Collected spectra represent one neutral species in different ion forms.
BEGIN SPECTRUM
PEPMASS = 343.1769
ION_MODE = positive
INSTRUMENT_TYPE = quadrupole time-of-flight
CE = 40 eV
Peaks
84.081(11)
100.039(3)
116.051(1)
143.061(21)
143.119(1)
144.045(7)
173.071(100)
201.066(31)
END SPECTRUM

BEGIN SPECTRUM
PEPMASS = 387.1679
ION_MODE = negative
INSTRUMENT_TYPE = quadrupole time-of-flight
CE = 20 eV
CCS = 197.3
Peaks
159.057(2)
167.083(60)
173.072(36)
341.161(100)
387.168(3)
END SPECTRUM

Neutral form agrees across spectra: 342.1696 from 343.1769 as [M+H]+; 342.1697 from 387.1679 as [M+HCOO]-.
formula	C18H22N4O3
fragments	from the [M+H]+ precursor, 201.066 C11H9N2O2+, 173.071 C10H9N2O+, 144.045 C9H6NO+, 143.061 C9H7N2+, 84.081 C5H10N+
name	2-{1-[2-(8-methyl-4-oxo-3,4-dihydroquinazolin-3-yl)acetyl]piperidin-2-yl}acetamide
smiles	Cc1cccc2c(=O)n(CC(=O)N3CCCCC3CC(N)=O)cnc12
